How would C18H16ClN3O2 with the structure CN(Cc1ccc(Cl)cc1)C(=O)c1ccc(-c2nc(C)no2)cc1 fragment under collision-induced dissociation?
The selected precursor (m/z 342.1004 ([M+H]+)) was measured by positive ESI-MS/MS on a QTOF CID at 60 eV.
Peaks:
mz,intensity
89.0387,25
98.9998,12
125.0158,100
Collision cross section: 187.2
